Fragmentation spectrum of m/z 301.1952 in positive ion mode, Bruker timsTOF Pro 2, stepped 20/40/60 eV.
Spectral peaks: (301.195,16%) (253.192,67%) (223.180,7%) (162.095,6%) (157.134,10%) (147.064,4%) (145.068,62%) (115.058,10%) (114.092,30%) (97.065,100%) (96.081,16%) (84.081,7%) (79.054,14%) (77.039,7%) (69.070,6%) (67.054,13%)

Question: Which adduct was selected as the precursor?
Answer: [M+H]+
Question: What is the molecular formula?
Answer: C15H28N2O2S
Question: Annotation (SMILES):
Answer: O=C(NCC1(C)CCCC1)NCC1(SC)CCOCC1
Question: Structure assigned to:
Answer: 3-[(1-methylcyclopentyl)methyl]-1-{[4-(methylsulfanyl)oxan-4-yl]methyl}urea
